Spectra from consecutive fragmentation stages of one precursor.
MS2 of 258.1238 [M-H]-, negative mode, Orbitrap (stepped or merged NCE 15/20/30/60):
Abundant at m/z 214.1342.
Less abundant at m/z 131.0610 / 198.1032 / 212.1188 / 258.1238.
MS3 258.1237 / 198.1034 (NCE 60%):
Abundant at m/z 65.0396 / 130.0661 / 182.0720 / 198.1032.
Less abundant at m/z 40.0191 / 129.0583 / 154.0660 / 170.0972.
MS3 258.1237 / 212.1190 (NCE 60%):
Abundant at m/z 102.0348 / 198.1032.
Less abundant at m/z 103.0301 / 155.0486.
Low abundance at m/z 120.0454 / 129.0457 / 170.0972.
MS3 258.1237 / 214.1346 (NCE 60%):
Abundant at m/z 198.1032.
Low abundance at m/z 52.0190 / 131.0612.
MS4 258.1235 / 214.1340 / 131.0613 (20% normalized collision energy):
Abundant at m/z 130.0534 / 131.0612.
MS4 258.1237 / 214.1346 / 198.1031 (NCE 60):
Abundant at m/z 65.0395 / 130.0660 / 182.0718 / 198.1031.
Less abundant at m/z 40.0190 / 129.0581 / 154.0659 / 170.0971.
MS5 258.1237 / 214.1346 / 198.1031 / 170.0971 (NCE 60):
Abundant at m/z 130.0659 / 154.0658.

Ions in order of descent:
C14H16N3O2-, minus C2H4O2 gives C12H12N3-
C14H16N3O2-, minus CH2O2 gives C13H14N3-
C14H16N3O2-, minus CO2 gives C13H16N3-, minus C5H9N gives C8H7N2-
C14H16N3O2-, minus CO2 gives C13H16N3-, minus CH4 gives C12H12N3-, minus N2 gives C12H12N-
Give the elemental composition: C14H17N3O2
Any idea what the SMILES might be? CC(C)(C)c1cc(C(=O)O)nn1Cc1cccnc1
